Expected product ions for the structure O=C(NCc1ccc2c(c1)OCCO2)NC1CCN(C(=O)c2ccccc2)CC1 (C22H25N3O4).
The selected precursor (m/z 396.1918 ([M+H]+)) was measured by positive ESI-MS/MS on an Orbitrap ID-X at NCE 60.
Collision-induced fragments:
• 149.059 — 100 = C9H9O2+
• 131.049 — 3 = C9H7O+
• 123.044 — 8 = C7H7O2+
• 121.064 — 11 = C8H9O+
• 105.033 — 24 = C7H5O+
• 95.049 — 7 = C6H7O+
• 93.069 — 5 = C7H9+
• 91.054 — 4 = C7H7+
